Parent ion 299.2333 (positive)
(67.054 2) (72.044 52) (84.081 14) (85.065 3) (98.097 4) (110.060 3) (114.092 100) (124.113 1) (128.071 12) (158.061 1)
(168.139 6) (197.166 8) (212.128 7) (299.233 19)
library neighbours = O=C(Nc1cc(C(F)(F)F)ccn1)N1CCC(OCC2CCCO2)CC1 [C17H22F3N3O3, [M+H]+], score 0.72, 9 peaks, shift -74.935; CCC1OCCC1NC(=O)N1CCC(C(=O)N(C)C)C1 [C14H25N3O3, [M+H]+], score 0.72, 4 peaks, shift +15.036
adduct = [M+H]+
formula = C16H30N2O3
precursor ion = C16H31N2O3+
diagnostic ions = 84.081 = tetrahydropyridinium (piperidine type)
smiles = C1COCCC1OC1CCN(C(=O)N(CC)C(C)C)CC1
instrument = Bruker timsTOF Pro 2
collision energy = stepped 20/40/60 eV
ccs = 170.6
